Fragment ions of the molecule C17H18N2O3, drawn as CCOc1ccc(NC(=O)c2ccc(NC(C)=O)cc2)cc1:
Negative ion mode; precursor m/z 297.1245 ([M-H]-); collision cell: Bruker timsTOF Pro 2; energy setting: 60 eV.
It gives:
[133.0536]=1.00
[134.0253]=0.86
[118.0305]=0.74
[107.0377]=0.47
[106.0302]=0.38
[78.0349]=0.36
[91.0422]=0.22
[92.0505]=0.19
